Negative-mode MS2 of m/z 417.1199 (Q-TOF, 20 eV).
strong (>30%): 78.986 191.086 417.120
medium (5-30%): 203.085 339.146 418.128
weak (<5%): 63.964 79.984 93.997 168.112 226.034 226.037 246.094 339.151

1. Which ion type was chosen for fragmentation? [M-H]-
2. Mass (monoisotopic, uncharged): 418.1286
3. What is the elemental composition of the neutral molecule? C17H21F3N4O3S
4. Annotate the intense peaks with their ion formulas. 339.146 C16H18F3N4O-, 191.086 C7H15N2O2S-, 78.986 CH3O2S-
5. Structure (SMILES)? CS(=O)(=O)NCC1CCCCN1Cc1nc(-c2cccc(C(F)(F)F)c2)no1
